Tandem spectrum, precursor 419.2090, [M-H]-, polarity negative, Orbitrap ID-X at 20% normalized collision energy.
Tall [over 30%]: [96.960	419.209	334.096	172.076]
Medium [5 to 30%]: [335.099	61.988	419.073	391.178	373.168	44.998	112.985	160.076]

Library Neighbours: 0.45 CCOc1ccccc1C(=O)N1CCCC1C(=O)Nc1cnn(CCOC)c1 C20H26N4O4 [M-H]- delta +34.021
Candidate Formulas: C24H28N4O3 (+0.3 ppm), C14H34F2N6O2S2 (+2.4 ppm), C20H37Cl2F3O (-2.6 ppm); 52 CHNOPSFCl formulas within 5 ppm
Formula: C24H28N4O3
Fragments: 391.178 C22H23N4O3-; 373.168 C22H21N4O2-; 172.076 C11H10NO-; 160.076 C10H10NO-
Smiles: O=C(NCc1nc2ccccc2n1CC)C1CCCN1C(=O)c1ccccc1OCC
